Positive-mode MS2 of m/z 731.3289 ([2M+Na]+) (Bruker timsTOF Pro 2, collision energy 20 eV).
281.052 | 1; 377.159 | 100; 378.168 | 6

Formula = C19H22N4O3
